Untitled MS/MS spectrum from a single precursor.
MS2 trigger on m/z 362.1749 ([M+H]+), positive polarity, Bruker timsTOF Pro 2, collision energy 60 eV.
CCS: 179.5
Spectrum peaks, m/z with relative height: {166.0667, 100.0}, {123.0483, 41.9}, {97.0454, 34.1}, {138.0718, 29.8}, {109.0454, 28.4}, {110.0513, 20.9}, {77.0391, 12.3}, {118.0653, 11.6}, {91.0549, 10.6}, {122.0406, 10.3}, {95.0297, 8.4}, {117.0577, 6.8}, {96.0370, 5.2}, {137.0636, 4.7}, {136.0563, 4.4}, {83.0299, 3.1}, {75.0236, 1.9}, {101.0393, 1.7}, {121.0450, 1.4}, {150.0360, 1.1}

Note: [M+H]+ assumed; M = 362.1749 - 1.0073 = 361.1676 Da.
Taking C16H20FN7O2 from the 63 candidates at 10 ppm (+3.8 ppm error, RDBE 10).
Peak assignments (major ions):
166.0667 C9H9FNO+, loss of C7H12N6O
138.0718 C8H9FN+, loss of C8H12N6O2
123.0483 C7H6FN+, loss of C9H15N6O2
109.0454 C7H6F+, loss of C9H15N7O2; fluorobenzyl
97.0454 C6H6F+, loss of C10H15N7O2
Substructure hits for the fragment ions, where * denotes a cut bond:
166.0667 *C(=O)c1ccc(N(C)C)cc1F
138.0718 *c1ccc(N(C)C)cc1F
97.0454 *c1ccc(*)c(F)c1
Note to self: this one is CN(C)c1ccc(C(=O)N2CCN(C(=O)Cn3cnnn3)CC2)c(F)c1, C16H20FN7O2.
